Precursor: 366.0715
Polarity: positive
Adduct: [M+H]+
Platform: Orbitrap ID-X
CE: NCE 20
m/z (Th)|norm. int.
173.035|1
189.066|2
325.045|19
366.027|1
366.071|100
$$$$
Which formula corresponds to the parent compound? C19H12FN3O2S
2D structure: CC1=NN=C(c2cc3c(F)cccc3s2)c2cc3oc(=O)[nH]c3cc2C1
Molecule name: Afizagabar
